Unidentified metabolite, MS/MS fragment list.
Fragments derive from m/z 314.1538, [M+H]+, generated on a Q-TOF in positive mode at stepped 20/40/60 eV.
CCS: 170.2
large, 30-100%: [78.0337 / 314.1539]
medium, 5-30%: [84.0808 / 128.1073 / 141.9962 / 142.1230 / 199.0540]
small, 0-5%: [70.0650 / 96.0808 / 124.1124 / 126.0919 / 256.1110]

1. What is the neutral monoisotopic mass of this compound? 313.1460
2. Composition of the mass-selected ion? C14H24N3O3S+
3. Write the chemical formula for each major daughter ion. 199.0540 C8H11N2O2S+; 142.1230 C8H16NO+; 78.0337 C5H4N+
4. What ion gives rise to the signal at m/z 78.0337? C5H4N+
5. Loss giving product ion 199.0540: C6H13NO
6. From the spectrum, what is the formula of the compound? C14H23N3O3S
7. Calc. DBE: 5
8. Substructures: tertiary amine, sulfonamide, pyridine, morpholine
9. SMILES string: CC1CN(CCN(C)S(=O)(=O)c2cccnc2)CC(C)O1
10. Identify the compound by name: N-{2-[(2R,6S)-2,6-dimethylmorpholin-4-yl]ethyl}-N-methylpyridine-3-sulfonamide
